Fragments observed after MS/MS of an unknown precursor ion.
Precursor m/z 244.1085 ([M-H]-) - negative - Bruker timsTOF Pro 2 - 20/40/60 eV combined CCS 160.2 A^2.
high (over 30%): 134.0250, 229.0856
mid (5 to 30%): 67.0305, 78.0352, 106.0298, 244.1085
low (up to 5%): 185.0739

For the [M-H]- case the neutral comes to 244.1085 + 1.0073 = 245.1158 Da.
At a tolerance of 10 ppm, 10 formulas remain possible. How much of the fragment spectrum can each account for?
C8H16ClN7 +0.8 ppm, 100%
C13H15N3O2 -2.7 ppm, 100%
C5H17ClFN7O -3.8 ppm, 88%
C8H18F3N3S -6.4 ppm, 81%
C10H16FN3O3 -7.3 ppm, 61%
Fragments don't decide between C13H15N3O2 and C8H16ClN7 here. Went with C13H15N3O2 (-2.7 ppm, RDBE 8).
Reading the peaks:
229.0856 C12H11N3O2-, loss of a methyl radical (CH3)
134.0250 C7H4NO2-, loss of C6H10N2
106.0298 C6H4NO-, loss of C7H10N2O
78.0352 C5H4N-, loss of C8H10N2O2
67.0305 C3H3N2-, loss of C10H11NO2
Taken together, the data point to COc1ccc(NC(=O)CCn2cccn2)cc1 (C13H15N3O2).
